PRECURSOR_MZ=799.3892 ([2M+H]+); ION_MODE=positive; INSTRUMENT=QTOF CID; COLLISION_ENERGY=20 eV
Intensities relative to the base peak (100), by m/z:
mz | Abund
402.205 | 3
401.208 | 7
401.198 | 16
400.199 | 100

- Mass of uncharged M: 399.1907
- Determine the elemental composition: C20H25N5O4
